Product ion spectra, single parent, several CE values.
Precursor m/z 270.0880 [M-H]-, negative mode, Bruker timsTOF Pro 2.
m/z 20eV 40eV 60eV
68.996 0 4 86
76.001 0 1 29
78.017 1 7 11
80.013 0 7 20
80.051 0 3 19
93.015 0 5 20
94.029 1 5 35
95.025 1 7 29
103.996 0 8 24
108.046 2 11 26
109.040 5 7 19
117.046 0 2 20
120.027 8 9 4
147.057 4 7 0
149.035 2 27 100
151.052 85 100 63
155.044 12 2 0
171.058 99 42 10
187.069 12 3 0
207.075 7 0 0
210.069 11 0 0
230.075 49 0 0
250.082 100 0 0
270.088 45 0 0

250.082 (C9H11F3N3O2-) rules the low-energy spectrum, and 149.035 (C7H5N2O2-) rules the high-energy one.
Question: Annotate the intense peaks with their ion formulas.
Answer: 250.082 C9H11F3N3O2-, 230.075 C9H10F2N3O2-, 210.069 C9H9FN3O2-, 187.069 C8H9F2N2O-, 171.058 C7H8FN2O2-, 155.044 C4H6F3N2O-, 151.052 C7H7N2O2-, 149.035 C7H5N2O2-
Question: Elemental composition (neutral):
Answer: C9H13F4N3O2
Question: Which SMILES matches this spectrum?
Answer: NC(=O)C1CC(F)CN1CC(=O)NCC(F)(F)F
